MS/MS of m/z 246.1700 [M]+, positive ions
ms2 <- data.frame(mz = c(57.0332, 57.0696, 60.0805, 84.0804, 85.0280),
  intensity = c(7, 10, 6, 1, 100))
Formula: C12H24NO4+
Fragments: 85.0280 C4H5O2+; 57.0696 C4H9+; 57.0332 C3H5O+
Groups: carboxylic acid, ester, quaternary ammonium
Smiles: CC(C)CC(=O)OC(CC(=O)O)C[N+](C)(C)C
Name: isovaleryl-l-carnitine
Reported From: Panax ginseng
Instrument: Orbitrap ID-X
Collision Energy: NCE 60
